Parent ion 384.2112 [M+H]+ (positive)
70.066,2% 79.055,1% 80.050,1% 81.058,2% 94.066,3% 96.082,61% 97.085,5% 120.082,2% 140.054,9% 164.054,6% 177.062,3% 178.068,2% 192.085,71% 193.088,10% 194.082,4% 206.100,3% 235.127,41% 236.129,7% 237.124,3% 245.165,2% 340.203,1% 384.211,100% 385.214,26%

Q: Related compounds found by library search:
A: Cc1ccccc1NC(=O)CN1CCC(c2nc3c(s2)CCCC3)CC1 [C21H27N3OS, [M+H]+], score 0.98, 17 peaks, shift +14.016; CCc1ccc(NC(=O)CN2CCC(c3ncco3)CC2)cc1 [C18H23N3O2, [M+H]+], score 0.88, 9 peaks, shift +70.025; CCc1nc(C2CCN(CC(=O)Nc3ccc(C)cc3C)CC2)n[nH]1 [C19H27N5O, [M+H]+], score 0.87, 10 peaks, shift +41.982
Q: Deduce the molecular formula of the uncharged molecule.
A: C22H29N3OS
Q: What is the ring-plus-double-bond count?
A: 10
Q: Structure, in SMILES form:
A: Cc1cccc(C)c1NC(=O)CN1CCC(c2nc3c(s2)CCCC3)CC1
Q: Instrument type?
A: Bruker timsTOF Pro 2
Q: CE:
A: stepped 20/40/60 eV
Q: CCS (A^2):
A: 196.5
